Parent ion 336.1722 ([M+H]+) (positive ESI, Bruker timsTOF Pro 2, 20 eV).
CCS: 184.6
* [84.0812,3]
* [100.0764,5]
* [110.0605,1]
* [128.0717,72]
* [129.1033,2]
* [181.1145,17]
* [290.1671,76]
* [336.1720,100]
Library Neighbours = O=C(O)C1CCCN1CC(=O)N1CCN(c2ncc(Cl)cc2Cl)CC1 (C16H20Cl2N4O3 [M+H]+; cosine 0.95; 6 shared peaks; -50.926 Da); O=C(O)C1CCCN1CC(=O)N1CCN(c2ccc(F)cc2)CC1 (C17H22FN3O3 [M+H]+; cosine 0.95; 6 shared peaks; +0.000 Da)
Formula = C17H22FN3O3
Smiles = O=C(O)C1CCCN1CC(=O)N1CCN(c2ccccc2F)CC1
